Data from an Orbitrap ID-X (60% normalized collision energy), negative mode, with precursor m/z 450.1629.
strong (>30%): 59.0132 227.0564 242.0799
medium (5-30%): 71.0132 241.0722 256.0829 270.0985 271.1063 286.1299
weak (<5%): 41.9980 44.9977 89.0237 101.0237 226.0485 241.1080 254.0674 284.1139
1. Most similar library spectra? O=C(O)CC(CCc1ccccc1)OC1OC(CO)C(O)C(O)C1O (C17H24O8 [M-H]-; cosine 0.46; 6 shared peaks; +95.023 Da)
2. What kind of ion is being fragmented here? [M+HCOO]-
3. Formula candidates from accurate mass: C18H23N5O6 (-0.3 ppm), C13H30Cl2FN7S (+0.6 ppm), C20H30Cl2FNO2 (+2.3 ppm); 57 CHNOPSFCl formulas within 5 ppm
4. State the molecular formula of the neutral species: C18H23N5O6
5. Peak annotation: 71.0132 C3H3O2-, 59.0132 C2H3O2-, 41.9980 CNO-
6. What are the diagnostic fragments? 41.9980 = cyanate
7. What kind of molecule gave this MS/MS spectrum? Pteridines and derivatives
8. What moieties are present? alcohol, aniline nitrogen, benzene ring, pyrimidine
9. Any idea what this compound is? Roseoflavin
10. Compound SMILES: c1(C)cc2nc3c(=O)[nH]c(=O)nc-3n(CC(O)C(O)C(O)CO)c2cc1N(C)C
11. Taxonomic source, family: Streptomycetaceae
